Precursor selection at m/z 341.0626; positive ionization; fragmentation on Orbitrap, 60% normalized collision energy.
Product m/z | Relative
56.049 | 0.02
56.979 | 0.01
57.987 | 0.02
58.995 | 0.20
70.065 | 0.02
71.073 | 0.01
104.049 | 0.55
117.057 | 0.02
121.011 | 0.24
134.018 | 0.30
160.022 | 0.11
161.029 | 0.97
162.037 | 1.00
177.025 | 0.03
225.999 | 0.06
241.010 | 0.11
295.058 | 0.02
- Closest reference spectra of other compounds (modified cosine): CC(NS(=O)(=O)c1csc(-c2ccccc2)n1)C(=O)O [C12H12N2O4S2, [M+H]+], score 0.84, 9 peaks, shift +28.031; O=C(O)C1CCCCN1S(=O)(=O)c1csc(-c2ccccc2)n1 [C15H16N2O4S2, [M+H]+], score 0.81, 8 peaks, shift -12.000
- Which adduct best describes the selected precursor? [M+H]+
- Computed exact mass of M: 340.0551
- Assigned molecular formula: C14H16N2O4S2
- Can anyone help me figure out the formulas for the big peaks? 241.010 C9H9N2O2S2+; 225.999 C9H8NO2S2+; 162.037 C9H8NS+; 161.029 C9H7NS+; 160.022 C9H6NS+
- What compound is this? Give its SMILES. CC(C)C(NS(=O)(=O)c1cnc(-c2ccccc2)s1)C(=O)O
